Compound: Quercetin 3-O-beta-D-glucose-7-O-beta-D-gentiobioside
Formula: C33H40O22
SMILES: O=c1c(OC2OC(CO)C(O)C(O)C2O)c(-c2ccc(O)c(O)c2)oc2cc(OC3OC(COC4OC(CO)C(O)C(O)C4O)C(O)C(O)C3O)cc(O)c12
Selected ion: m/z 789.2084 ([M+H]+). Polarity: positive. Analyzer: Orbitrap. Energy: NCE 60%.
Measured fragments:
69.033 (2.1)  85.028 (5.8)  97.028 (2.0)  137.023 (3.3)  153.018 (3.5)
229.050 (3.6)  257.044 (4.3)  285.039 (2.0)  303.050 (100.0)
